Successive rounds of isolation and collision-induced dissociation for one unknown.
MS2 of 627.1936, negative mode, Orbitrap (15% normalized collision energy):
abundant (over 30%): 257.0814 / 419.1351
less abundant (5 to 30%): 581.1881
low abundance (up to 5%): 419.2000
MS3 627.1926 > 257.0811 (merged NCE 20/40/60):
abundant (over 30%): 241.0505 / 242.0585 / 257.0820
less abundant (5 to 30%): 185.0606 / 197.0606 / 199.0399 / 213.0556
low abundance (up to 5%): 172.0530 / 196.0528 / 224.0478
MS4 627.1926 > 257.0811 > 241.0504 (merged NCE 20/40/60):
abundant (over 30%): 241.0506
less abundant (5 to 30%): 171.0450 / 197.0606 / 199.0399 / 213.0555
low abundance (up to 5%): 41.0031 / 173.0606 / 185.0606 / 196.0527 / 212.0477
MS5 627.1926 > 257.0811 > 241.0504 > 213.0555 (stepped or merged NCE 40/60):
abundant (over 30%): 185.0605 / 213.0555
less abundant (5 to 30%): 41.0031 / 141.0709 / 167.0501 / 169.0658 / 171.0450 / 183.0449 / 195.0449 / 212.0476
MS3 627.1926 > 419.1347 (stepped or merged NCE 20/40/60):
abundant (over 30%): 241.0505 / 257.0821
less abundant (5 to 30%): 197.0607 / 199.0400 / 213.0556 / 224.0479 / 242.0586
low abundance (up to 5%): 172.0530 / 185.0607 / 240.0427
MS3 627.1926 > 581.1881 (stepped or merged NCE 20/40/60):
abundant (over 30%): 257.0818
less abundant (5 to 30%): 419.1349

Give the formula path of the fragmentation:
C28H35O16- -(C13H22O12)-> C15H13O4- -(CH4)-> C14H9O4- -(CO)-> C13H9O3-
C28H35O16- -(C7H12O7)-> C21H23O9-
C28H35O16- -(CH2O2)-> C27H33O14-
Note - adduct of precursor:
[M+HCOO]-
What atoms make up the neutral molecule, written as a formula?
C27H34O14
What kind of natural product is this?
Shikimates and Phenylpropanoids > Stilbenoids
SMILES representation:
COc1cc(C=Cc2cc(O)cc(OC3OC(CO)C(O)C(O)C3O)c2)ccc1OC1OC(CO)C(O)C(O)C1O
Record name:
Gnetifolin K
